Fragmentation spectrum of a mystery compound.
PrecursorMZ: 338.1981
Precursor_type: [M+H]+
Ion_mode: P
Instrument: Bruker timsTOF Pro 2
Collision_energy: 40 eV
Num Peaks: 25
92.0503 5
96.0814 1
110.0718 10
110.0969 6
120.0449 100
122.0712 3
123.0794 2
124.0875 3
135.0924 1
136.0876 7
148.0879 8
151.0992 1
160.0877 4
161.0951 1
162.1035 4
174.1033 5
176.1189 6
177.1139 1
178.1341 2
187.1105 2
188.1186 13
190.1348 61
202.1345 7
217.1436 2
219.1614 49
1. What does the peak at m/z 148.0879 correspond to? C8H10N3+
2. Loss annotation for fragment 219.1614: C7H5NO
3. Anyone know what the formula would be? C19H23N5O
4. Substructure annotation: amide; pyridine; pyrrolidine
5. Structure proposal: O=C(Cc1ccncc1)N1CC(c2nc(C3CC3)n[nH]2)C(C2CC2)C1
